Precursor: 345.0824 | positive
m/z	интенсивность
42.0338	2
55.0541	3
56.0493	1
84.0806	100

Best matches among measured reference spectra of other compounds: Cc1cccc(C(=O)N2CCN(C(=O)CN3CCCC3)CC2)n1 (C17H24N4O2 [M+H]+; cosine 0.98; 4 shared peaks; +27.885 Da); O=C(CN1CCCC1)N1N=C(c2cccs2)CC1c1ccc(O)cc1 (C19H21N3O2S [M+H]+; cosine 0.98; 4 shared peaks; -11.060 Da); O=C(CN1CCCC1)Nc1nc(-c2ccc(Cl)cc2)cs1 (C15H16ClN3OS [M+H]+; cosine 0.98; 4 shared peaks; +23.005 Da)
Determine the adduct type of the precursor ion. [M+H]+
What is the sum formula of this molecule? C18H17ClN2OS
SMILES: O=C(CN1CCCC1)N1c2ccccc2Sc2ccc(Cl)cc21
Instrument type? Orbitrap ID-X
Energy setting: NCE 60%
